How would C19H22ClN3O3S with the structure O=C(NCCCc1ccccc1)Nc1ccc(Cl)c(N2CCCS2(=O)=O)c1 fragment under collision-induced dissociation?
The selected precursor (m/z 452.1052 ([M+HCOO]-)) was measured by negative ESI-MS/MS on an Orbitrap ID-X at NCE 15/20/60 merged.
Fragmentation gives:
**s (>30%)** 63.9617 153.0212 245.0138 406.0972
**m (5-30%)** 44.9976 143.0603 145.0759 181.0524
**w (<5%)** 117.0449 130.0525
